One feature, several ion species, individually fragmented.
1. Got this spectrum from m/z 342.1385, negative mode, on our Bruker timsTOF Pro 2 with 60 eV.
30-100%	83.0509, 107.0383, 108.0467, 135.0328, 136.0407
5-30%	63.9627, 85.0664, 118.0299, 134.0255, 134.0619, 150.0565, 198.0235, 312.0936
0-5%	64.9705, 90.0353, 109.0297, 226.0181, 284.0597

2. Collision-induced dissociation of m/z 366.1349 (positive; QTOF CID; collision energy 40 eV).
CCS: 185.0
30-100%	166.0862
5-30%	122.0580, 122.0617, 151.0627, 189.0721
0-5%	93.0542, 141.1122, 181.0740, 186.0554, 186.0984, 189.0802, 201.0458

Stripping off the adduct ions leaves 343.1458 from 342.1385 as [M-H]-; 343.1457 from 366.1349 as [M+Na]+.
{"formula": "C16H25NO5S", "fragments": "from the [M+Na]+ precursor, 166.0862 C9H12NO2+, 151.0627 C8H9NO2+, 122.0617 C7H8NO+", "name": "2-(cyclobutylmethoxy)-N-(4,5-dimethoxy-2-methylphenyl)ethane-1-sulfonamide", "smiles": "COc1cc(C)c(NS(=O)(=O)CCOCC2CCC2)cc1OC"}
